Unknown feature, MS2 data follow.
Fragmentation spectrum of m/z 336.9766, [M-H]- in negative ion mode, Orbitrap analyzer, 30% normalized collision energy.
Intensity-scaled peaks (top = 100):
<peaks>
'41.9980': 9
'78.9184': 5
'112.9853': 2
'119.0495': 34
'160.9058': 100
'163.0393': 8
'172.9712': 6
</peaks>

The [M-H]- assignment implies a neutral mass of 336.9766 + 1.0073 = 337.9839 Da.
Elemental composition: C12H11BrN4OS, +0.5 ppm, RDBE 9.
Subformula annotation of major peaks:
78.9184 Br-, loss of C12H10N4OS; bromide
41.9980 CNO-, loss of C11H10BrN3S; cyanate
Identified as O=C(NC1CN(c2cnccn2)C1)c1cc(Br)cs1 (molecular formula C12H11BrN4OS).
